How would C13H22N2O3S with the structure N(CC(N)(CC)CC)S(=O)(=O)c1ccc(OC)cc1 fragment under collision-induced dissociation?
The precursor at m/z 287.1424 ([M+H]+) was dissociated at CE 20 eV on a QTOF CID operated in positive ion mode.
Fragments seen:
large [30-100%] at m/z 171.012 [C7H7O3S+] 270.116 [C13H20NO3S+].
medium [5-30%] at m/z 188.038 [C7H10NO3S+] 200.038 [C8H10NO3S+] 287.143 [C13H23N2O3S+].
small [0-5%] at m/z 83.086 [C6H11+] 99.105 [C6H13N+] 107.050 [C7H7O+] 123.045 155.017 [C7H7O2S+].
CCS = 169.0
